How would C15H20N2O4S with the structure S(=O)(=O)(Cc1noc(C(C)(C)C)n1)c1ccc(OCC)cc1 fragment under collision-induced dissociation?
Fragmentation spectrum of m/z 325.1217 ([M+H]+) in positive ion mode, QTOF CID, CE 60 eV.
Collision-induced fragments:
94.0418:100 141.0012:16 122.0603:15 120.0688:8 107.0495:7 148.0637:6 119.0610:5 77.0386:5 113.0060:4 149.0715:4 132.0449:4 91.0548:4 104.0500:3 140.0952:3 93.0340:3 133.0520:2
